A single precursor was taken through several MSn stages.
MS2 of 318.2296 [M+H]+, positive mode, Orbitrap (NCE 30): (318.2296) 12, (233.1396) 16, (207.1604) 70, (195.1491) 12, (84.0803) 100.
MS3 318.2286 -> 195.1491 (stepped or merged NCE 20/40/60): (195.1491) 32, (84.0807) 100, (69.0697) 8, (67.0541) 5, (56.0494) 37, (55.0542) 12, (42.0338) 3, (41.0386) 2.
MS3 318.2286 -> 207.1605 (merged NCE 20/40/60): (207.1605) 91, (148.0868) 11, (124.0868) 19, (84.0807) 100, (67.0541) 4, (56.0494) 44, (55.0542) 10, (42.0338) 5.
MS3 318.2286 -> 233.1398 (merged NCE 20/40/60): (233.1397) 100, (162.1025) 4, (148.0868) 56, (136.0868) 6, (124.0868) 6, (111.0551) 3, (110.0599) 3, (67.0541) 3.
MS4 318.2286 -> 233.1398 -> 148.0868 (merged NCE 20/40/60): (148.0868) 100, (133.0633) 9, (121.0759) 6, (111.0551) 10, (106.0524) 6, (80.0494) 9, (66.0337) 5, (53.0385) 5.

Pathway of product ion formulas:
C17H28N5O+ -(C6H9N3)-> C11H19N2O+
C17H28N5O+ -(C6H9NO)-> C11H19N4+
C17H28N5O+ -(C5H11N)-> C12H17N4O+ -(C4H7NO)-> C8H10N3+
- Give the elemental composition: C17H27N5O
- In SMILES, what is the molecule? Cc1cnc(N(C)C2CCCN(C(=O)NC3CCCC3)C2)nc1
- Name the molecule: N-cyclopentyl-3-[methyl(5-methylpyrimidin-2-yl)amino]piperidine-1-carboxamide
